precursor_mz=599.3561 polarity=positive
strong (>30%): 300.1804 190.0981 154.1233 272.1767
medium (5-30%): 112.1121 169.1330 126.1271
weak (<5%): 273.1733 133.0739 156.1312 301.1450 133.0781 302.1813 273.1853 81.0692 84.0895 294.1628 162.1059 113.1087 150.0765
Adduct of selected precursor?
[2M+H]+
Chemical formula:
C16H21N5O
Assign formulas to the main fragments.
300.1804 C16H22N5O+, 154.1233 C9H16NO+, 112.1121 C7H14N+
Structure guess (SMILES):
CN(C(=O)Cn1nnc(-c2ccccc2)n1)C1CCCCC1
Instrument:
Bruker timsTOF Pro 2
CE:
40 eV
Collision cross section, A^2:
249.2
